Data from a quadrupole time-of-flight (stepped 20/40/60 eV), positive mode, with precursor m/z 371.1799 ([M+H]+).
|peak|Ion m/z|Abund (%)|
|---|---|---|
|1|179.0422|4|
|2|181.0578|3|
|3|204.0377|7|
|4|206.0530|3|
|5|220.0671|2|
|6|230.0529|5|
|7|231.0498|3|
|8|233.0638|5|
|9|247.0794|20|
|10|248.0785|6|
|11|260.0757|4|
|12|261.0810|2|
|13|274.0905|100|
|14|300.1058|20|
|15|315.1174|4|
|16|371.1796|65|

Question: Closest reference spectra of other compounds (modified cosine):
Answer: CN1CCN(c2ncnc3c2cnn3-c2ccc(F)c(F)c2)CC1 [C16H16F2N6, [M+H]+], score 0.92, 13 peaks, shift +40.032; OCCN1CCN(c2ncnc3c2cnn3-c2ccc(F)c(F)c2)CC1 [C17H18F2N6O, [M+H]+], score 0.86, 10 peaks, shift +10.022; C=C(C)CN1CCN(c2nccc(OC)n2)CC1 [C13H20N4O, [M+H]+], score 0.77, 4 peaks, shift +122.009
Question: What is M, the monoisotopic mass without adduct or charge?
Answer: 370.1718
Question: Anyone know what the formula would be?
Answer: C19H20F2N6
Question: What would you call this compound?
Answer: 1-[1-(3,4-difluorophenyl)-1H-pyrazolo[3,4-d]pyrimidin-4-yl]-4-(2-methylprop-2-en-1-yl)piperazine
Question: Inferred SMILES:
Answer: N1(CC(=C)C)CCN(c2ncnc3c2cnn3-c2ccc(F)c(F)c2)CC1
